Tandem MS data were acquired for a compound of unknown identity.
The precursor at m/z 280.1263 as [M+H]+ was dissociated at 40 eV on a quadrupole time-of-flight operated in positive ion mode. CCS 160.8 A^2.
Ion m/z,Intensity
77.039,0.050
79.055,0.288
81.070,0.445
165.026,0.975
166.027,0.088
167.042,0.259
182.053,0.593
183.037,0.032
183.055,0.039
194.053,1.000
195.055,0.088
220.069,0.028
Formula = C14H15F2N3O
Smiles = OC1CCCC1CNc1cnc2cc(F)c(F)cc2n1
